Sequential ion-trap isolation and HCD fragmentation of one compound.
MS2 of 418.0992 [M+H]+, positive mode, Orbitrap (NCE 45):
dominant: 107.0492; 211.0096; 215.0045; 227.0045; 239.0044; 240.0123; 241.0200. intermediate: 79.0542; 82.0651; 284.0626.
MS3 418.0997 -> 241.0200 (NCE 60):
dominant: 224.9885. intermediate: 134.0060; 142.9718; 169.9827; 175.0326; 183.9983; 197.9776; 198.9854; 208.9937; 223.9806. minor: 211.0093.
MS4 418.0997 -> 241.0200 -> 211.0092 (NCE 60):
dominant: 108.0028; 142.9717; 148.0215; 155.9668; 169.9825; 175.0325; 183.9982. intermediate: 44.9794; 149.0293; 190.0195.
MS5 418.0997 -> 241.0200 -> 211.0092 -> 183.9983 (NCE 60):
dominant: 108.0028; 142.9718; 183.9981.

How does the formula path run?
C20H21ClN3O3S+ -(C10H11NO2)-> C10H10ClN2OS+ -(CH2O)-> C9H8ClN2S+ -(CHN)-> C8H7ClNS+
Formula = C20H20ClN3O3S
Smiles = COc1ccc(Cl)c2sc(N3CCN(C(=O)COc4ccccc4)CC3)nc12
